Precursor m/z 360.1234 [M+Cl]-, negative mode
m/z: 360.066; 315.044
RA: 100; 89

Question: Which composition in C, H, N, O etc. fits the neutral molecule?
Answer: C17H19N5O2
Question: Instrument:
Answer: Orbitrap ID-X
Question: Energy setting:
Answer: 45% (normalized)
